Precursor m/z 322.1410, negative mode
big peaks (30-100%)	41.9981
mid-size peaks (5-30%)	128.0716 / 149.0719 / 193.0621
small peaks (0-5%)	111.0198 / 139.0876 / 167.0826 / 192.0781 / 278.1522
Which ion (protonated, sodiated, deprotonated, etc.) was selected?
[M-H]-
Exact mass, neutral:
323.1481
Formulas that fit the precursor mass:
C11H17F4N7 (+0.4 ppm), C15H21N3O5 (+0.5 ppm), C12H22FN3O6 (-3.1 ppm), C9H22N7O4P (+3.7 ppm), C13H26NO6P (-4.6 ppm); 17 CHNOPSFCl formulas within 5 ppm
State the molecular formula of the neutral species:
C15H21N3O5
Annotated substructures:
carboxylic acid, amide, imide, urea, pyrrolidine
Which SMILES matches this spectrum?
CC1(C(=O)O)CCN(C(=O)C2CCC3(CC2)NC(=O)NC3=O)C1
Instrument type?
Orbitrap ID-X
Energy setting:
NCE 60%
